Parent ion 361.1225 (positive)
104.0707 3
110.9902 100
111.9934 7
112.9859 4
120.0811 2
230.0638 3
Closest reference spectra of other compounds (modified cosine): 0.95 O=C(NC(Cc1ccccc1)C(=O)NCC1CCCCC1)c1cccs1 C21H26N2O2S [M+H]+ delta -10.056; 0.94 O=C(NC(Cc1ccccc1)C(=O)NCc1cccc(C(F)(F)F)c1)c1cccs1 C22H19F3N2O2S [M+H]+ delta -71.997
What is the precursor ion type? [M+H]+
What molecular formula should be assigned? C18H20N2O4S
Give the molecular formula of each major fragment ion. 230.0638 C13H12NOS+, 110.9902 C5H3OS+
Which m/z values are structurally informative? 120.0811 = phenylalanine immonium
Which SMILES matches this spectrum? CC(CC(=O)O)NC(=O)C(Cc1ccccc1)NC(=O)c1cccs1
Instrument: Bruker timsTOF Pro 2
Collision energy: 40 eV
CCS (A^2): 183.5
